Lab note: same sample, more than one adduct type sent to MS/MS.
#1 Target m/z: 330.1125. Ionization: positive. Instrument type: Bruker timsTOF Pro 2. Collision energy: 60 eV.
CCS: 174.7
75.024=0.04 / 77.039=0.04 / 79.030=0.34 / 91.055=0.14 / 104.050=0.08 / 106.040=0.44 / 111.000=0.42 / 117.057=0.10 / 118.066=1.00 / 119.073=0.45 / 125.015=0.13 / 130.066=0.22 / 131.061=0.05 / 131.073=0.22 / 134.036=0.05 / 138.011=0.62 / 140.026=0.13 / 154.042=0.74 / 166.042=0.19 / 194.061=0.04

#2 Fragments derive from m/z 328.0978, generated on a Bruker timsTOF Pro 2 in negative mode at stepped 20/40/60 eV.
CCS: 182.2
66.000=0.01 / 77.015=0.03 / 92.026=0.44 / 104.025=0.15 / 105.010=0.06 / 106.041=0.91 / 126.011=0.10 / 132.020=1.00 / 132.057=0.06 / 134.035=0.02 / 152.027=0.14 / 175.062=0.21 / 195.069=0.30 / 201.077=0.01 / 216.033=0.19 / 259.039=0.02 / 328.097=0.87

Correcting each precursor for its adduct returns 329.1052 from 330.1125 as [M+H]+, 329.1051 from 328.0978 as [M-H]-.
Formula	C16H16ClN5O
Fragments	from the [M+H]+ precursor, 154.042 C8H9ClN+, 138.011 C7H5ClN+, 119.073 C8H9N+, 118.066 C8H8N+, 106.040 C5H4N3+
Smiles	N#Cc1nccn1CC(=O)N1CCN(c2cccc(Cl)c2)CC1
Name	1-{2-[4-(3-chlorophenyl)piperazin-1-yl]-2-oxoethyl}-1H-imidazole-2-carbonitrile
